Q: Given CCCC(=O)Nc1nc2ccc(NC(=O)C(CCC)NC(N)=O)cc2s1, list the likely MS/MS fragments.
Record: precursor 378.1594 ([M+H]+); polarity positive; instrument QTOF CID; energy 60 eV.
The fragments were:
220.091/100 C11H14N3S+; 166.044/70 C7H8N3S+; 192.023/28 C8H6N3OS+; 150.025/18 C7H6N2S+; 190.044/13 C9H8N3S+; 133.064/13; 165.036/7; 124.022/5; 265.113/4 C12H17N4OS+; 164.029/4 C7H6N3S+; 194.039/3 C8H8N3OS+; 72.081/3 C4H10N+; 192.059/3 C9H10N3S+; 139.033/3; 80.050/3 C5H6N+; 149.017/3 C7H5N2S+; 248.085/2 C12H14N3OS+; 107.061/2 C6H7N2+
